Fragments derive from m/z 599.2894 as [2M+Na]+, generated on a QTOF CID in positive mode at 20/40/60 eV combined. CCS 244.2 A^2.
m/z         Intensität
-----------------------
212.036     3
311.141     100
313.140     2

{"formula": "C13H24N2O3S", "fragments": "212.036 C7H11NNaO3S+", "smiles": "C1C(CC)CCN1C(=O)NCC1(CS(C)(=O)=O)CC1", "name": "3-ethyl-N-{[1-(methanesulfonylmethyl)cyclopropyl]methyl}pyrrolidine-1-carboxamide"}
